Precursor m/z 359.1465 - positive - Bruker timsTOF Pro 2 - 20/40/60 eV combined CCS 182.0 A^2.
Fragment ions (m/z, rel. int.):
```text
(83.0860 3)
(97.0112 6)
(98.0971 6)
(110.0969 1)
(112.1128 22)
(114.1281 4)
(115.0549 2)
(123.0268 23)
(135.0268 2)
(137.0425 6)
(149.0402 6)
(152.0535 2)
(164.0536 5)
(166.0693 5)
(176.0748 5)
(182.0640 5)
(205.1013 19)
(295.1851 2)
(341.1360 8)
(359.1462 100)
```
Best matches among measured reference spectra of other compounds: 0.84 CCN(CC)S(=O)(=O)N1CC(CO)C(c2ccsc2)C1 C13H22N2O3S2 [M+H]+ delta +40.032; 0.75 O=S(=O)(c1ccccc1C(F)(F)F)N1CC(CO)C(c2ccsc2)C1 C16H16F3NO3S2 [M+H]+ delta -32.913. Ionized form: [M+H]+. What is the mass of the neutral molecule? 358.1385. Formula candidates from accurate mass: C24H22OS (+0.2 ppm), C16H26N2O3S2 (+2.1 ppm), C16H26F4S2 (-5.5 ppm), C16H23FN2O4S (+8.3 ppm); 88 CHNOPSFCl formulas within 10 ppm. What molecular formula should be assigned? C16H26N2O3S2. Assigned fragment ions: 341.1360 C16H25N2O2S2+, 182.0640 C9H12NOS+, 166.0693 C9H12NS+, 137.0425 C8H9S+, 123.0268 C7H7S+, 112.1128 C7H14N+, 98.0971 C6H12N+, 97.0112 C5H5S+. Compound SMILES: CC1CC(C)CN(S(=O)(=O)N2CC(CO)C(c3ccsc3)C2)C1.
